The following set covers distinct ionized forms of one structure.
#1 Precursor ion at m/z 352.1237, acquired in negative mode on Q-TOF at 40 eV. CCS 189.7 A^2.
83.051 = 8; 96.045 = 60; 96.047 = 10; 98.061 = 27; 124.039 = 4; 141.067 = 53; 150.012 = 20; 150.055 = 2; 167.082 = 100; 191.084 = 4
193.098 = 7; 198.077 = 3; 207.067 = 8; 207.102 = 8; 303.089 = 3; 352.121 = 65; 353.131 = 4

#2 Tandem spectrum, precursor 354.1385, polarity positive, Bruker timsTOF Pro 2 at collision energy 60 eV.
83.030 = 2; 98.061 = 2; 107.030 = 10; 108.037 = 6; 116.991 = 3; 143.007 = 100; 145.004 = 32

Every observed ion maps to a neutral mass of 353.1310 from 352.1237 as [M-H]-; 353.1312 from 354.1385 as [M+H]+.
Question: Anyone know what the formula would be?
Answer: C17H21ClFN3O2
Question: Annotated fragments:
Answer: from the [M+H]+ precursor, 143.007 C7H5ClF+; 108.037 C7H5F+; 107.030 C7H4F+
Question: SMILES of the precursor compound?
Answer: O=C1CCCC(C(=O)NC2CCN(Cc3ccc(Cl)cc3F)C2)N1
